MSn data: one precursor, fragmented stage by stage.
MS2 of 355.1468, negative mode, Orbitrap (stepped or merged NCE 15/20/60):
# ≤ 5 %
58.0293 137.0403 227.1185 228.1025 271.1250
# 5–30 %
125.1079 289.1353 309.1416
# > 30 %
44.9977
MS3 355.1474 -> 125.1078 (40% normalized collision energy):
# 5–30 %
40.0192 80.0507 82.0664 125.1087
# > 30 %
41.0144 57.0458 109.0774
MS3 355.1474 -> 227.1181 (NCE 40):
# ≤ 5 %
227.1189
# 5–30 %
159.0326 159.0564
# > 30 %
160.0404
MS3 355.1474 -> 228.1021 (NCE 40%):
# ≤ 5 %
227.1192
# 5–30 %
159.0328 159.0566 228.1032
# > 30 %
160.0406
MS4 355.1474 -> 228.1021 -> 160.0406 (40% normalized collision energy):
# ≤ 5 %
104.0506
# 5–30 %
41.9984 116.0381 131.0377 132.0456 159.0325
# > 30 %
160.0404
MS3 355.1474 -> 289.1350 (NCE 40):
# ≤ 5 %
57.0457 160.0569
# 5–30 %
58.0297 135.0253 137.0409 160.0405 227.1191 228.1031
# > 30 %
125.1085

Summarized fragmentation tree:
C17H21F2N2O4- -(C10H8F2O4)-> C7H13N2-
C17H21F2N2O4- -(C3H6F2O3)-> C14H15N2O-
C17H21F2N2O4- -(CH3FO2)-> C16H18FN2O2-
adduct	[M+HCOO]-
formula	C16H20F2N2O2
smiles	CC(=O)NC(CC(=O)NC1CCCC1)c1c(F)cccc1F
